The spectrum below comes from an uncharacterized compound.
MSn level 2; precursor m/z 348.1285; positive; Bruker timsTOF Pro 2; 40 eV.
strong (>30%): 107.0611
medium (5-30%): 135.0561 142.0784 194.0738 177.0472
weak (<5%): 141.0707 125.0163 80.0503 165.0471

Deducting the [M+H]+ adduct from the precursor gives 348.1285 - 1.0073 = 347.1212 Da.
formula_candidates=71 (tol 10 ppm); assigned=C18H19ClFN3O; error=+3.3 ppm; rdbe=10
Top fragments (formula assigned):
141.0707 C8H10FO+, loss of C10H10ClN3
135.0561 C7H7N2O+, loss of C11H13ClFN
Substructures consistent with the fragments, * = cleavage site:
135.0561 *C(=O)C(C)c1ncccn1
Hence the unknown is CC(C(=O)N1CCC(F)(c2ccccc2Cl)CC1)c1ncccn1, corresponding to C18H19ClFN3O.
